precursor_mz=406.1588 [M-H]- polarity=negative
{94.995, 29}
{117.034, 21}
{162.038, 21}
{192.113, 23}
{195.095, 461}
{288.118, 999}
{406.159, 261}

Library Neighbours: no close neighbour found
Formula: C23H25N3O2S
Fragments: 288.118 C15H18N3OS-
Smiles: O=C(NC1CCCN(C(=O)Cc2ccccc2)C1)c1cccn1Cc1cccs1
Instrument: Bruker timsTOF Pro 2
Collision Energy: 20/40/60 eV combined
Ccs: 199.6
